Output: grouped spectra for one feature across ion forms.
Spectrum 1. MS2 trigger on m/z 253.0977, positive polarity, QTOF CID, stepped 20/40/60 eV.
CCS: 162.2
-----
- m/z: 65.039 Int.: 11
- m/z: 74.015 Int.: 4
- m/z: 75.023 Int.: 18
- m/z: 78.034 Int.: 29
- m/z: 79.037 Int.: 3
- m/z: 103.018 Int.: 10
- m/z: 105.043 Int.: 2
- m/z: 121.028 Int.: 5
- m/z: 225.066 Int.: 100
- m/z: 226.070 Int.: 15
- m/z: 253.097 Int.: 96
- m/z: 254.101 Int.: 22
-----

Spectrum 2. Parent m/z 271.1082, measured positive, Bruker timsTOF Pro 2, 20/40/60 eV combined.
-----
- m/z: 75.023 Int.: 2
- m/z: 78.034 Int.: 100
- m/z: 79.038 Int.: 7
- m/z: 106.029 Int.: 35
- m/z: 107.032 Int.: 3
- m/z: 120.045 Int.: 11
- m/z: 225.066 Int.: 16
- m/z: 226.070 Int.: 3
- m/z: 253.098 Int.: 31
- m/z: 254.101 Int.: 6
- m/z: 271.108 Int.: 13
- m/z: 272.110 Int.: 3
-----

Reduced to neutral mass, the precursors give 270.1010 from 253.0977 as [M+H-H2O]+; 270.1009 from 271.1082 as [M+H]+.
FORMULA: C15H14N2O3
FRAGMENTS: from the [M+H-H2O]+ precursor, 225.066 C13H9N2O2+, 121.028 C7H5O2+, 103.018 C7H3O+, 78.034 C5H4N+, 75.023 C6H3+
SMILES: CCOC(=O)c1ccc(NC(=O)c2ccccn2)cc1
NAME: ethyl 4-(pyridine-2-amido)benzoate
